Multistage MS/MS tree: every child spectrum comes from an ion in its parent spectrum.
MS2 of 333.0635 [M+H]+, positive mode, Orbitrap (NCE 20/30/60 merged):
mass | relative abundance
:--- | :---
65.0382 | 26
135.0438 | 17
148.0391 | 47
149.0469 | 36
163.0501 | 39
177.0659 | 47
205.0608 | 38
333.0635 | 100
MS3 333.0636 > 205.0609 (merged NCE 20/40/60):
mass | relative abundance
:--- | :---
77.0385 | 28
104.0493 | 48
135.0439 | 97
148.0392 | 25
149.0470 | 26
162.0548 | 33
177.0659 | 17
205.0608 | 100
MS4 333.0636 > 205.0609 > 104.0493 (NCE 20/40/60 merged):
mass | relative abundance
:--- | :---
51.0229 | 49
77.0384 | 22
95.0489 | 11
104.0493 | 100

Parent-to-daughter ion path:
C16H14ClN2O4+ -(C6H5ClO)-> C10H9N2O3+ -(C3H3NO3)-> C7H6N+
Formula	C16H13ClN2O4
Smiles	O=C(COc1cccc(Cl)c1)NN=Cc1ccc2c(c1)OCO2
